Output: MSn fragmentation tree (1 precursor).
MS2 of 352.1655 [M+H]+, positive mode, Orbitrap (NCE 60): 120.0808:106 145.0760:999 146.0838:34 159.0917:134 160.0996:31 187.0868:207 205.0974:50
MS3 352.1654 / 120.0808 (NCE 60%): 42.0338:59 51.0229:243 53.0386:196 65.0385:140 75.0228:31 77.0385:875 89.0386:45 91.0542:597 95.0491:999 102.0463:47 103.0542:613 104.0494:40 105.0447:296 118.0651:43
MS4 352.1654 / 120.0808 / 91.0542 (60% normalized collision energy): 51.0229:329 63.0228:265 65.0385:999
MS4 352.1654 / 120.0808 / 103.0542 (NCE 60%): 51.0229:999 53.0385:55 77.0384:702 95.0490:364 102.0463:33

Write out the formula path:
C20H22N3O3+, minus C12H12N2O3 gives C8H10N+, minus CH3N gives C7H7+
C20H22N3O3+, minus C12H12N2O3 gives C8H10N+, minus H3N gives C8H7+
1. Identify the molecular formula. C20H21N3O3
2. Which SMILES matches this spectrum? Cn1cnc2cc(CCC(=O)NC(Cc3ccccc3)C(=O)O)ccc21
